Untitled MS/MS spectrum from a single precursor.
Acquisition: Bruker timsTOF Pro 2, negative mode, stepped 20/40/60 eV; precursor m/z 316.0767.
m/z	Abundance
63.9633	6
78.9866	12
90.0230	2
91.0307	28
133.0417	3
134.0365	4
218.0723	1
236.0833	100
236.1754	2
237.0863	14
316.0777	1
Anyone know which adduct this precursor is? [M-H]-
So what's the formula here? C15H15N3O3S
Output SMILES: CS(=O)(=O)CC(NC(=O)c1cc(C#N)c[nH]1)c1ccccc1
